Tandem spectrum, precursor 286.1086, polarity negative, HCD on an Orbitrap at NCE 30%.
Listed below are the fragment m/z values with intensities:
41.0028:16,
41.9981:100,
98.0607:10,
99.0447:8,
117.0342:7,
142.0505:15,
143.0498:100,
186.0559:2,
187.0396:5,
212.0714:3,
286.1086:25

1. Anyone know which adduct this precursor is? [M-H]-
2. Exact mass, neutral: 287.1158
3. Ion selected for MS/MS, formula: C16H16NO4-
4. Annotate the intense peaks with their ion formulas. 143.0498 C10H7O-, 142.0505 C6H8NO3-, 98.0607 C5H8NO-, 41.9981 CNO-, 41.0028 C2HO-
5. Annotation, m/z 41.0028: C2HO-
6. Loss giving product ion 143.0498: C6H9NO3
7. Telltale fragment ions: 41.9981 = cyanate
8. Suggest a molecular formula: C16H17NO4
9. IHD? 9
10. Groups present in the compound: carboxylic acid; amide; benzene ring; furan
11. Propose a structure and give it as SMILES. O=C(O)CCCCNC(=O)c1occc1-c1ccccc1
